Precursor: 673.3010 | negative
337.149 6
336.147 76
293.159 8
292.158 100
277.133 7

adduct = [2M-H]-
formula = C18H19N5O2
precursor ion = C36H37N10O4-
groups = carboxylic acid, pyridine, pyrazole
smiles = OC(=O)c1cc(C=Cc2ccnn2CC2CC2)nc2c1c(C)nn2C
name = 6-{2-[1-(cyclopropylmethyl)-1H-pyrazol-5-yl]ethenyl}-1,3-dimethyl-1H-pyrazolo[3,4-b]pyridine-4-carboxylic acid
instrument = Bruker timsTOF Pro 2
collision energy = stepped 20/40/60 eV
ccs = 251.8
